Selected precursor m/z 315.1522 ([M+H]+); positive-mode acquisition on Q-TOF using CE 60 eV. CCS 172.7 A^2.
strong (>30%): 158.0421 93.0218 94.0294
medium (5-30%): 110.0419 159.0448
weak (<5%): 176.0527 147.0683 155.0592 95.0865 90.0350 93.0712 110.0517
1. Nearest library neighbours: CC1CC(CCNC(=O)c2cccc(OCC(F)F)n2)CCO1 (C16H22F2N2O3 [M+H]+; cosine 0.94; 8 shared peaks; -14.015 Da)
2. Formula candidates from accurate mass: C15H20F2N2O3 (+2.3 ppm), C19H23O2P (+4.3 ppm), C18H19FN2O2 (+5.9 ppm), C10H23FN4O4S (+8.0 ppm); 38 CHNOPSFCl formulas within 10 ppm
3. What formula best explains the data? C15H20F2N2O3
4. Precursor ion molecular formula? C15H21F2N2O3+
5. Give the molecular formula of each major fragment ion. 158.0421 C7H6F2NO+
6. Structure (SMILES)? CC1CC(NC(=O)c2cccc(OCC(F)F)n2)CC(C)O1
